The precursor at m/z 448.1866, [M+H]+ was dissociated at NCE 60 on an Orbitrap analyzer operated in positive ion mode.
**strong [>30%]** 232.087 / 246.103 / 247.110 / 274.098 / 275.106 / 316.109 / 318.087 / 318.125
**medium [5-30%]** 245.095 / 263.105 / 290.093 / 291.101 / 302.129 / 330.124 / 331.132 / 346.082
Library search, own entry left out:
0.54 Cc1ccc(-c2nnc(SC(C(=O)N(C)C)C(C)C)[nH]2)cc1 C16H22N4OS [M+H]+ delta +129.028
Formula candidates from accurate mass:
C25H25N3O5 (-0.2 ppm), C28H30ClNS (+1.3 ppm), C22H26FN3O6 (-2.8 ppm); 88 CHNOPSFCl formulas within 5 ppm
Composition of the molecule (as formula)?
C25H25N3O5
Fragment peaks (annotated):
318.087 C18H12N3O3+, 316.109 C19H14N3O2+, 274.098 C17H12N3O+
State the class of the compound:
Alkaloids and derivatives > Camptothecins
Which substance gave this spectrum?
Gimatecan
Which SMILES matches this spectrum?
C(C)C1(O)C(=O)OCc2c1cc1n(c2=O)Cc2c-1nc1ccccc1c2C=NOC(C)(C)C
